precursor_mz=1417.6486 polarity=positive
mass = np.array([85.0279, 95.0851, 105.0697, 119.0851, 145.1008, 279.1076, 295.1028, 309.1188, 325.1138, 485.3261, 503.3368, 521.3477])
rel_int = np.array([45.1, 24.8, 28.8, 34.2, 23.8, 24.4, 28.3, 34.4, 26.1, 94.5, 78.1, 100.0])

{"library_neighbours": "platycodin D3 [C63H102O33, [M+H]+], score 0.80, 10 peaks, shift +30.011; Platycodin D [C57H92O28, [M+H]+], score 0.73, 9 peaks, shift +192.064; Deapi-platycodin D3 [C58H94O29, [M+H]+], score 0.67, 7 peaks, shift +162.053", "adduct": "[M+H]+", "formula": "C64H104O34", "rdbe": "13", "class": "Lipids and lipid-like molecules / Prenol lipids", "np_class": "Terpenoids / Triterpenoids / Oleanane triterpenoids", "smiles": "CC1OC(OC2C(OC(=O)C34CCC(C)(C)CC3C3=CCC5C6(C)CC(O)C(OC7OC(COC8OC(COC9OC(CO)C(O)C(O)C9O)C(O)C(O)C8O)C(O)C(O)C7O)C(CO)(CO)C6CCC5(C)C3(C)CC4O)OCC(O)C2O)C(O)C(O)C1OC1OCC(O)C(O)C1O", "name": "Deapi-platycoside E", "instrument": "Orbitrap ID-X, MSn scans merged into one pseudo-MS2", "collision_energy": "stepped or merged NCE 15/20/40/60"}
